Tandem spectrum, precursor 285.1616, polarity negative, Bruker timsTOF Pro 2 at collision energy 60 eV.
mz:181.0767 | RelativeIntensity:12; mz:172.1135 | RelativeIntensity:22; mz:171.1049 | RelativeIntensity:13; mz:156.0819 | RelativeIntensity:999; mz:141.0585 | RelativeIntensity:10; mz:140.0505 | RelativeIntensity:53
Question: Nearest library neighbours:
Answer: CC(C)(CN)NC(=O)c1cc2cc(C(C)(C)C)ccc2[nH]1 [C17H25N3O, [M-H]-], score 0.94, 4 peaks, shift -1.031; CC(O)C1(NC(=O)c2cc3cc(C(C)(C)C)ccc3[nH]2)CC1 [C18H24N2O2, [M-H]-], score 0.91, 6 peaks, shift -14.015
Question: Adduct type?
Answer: [M-H]-
Question: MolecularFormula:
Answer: C17H22N2O2
Question: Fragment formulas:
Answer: 156.0819 C11H10N-
Question: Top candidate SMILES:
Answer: C=CC(CO)NC(=O)c1cc2cc(C(C)(C)C)ccc2[nH]1
